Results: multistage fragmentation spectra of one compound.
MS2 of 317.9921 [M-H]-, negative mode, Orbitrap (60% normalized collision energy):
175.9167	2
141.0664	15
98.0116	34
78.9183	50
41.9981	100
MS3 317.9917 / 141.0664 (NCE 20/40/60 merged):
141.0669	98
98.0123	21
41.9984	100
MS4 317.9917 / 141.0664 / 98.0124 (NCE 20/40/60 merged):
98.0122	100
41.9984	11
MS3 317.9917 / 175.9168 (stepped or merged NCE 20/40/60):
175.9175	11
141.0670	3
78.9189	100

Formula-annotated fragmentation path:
C10H13BrN3O2S-, minus C4H4BrNS gives C6H9N2O2-, minus C3H7 gives C3H2N2O2-
C10H13BrN3O2S-, minus C6H10N2O2 gives C4H3BrNS-
Q: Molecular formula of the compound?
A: C10H14BrN3O2S
Q: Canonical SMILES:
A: CC(C)C(NC(=O)Nc1cscc1Br)C(N)=O
